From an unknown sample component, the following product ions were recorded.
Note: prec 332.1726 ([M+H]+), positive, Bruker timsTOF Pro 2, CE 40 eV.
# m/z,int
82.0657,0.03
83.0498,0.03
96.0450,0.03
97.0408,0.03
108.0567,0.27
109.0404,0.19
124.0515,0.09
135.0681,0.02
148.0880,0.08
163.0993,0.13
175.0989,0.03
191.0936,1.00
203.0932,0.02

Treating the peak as [M+H]+ leaves a neutral of 332.1726 - 1.0073 = 331.1653 Da.
Got 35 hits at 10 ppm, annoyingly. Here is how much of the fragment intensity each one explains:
C14H26N3O4P -2.3 ppm, 100%
C16H21N5O3 +2.7 ppm, 100%
C15H26ClN3O3 -2.9 ppm, 100%
Result: C16H21N5O3 (+2.7 ppm, RDBE 9). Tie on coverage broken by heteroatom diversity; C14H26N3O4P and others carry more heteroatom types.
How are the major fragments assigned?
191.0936 C9H11N4O+, loss of C7H11NO2
163.0993 C8H11N4+, loss of C8H11NO3
109.0404 C5H5N2O+, loss of C11H17N3O2
108.0567 C5H6N3+, loss of C11H16N2O3
97.0408 C4H5N2O+, loss of C12H17N3O2
82.0657 C5H8N+, loss of C11H14N4O3
The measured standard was 2-[1-(3-ethyloxetane-3-carbonyl)-3-methylazetidin-3-yl]-5-(1-methyl-1H-imidazol-4-yl)-1,3,4-oxadiazole (C16H21N5O3), SMILES c1(-c2cn(C)cn2)nnc(C2(C)CN(C(=O)C3(CC)COC3)C2)o1.
